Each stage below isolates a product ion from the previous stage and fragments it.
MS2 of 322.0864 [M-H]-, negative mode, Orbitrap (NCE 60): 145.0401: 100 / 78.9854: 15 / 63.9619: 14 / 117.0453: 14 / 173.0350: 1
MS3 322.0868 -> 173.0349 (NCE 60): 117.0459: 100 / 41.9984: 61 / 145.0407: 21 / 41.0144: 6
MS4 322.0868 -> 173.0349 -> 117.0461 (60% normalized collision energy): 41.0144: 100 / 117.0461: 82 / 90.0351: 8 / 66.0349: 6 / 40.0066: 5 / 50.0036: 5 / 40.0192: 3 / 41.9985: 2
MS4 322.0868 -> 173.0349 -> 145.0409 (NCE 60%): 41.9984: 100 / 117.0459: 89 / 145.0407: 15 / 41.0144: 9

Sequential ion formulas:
C14H16N3O4S- -(C5H11NO2S)-> C9H5N2O2- -(C2O2)-> C7H5N2-
C14H16N3O4S- -(C5H11NO2S)-> C9H5N2O2- -(CO)-> C8H5N2O-
Formula: C14H17N3O4S
Smiles: CS(=O)(=O)C1CCN(C(=O)Cn2c(=O)[nH]c3ccccc32)C1
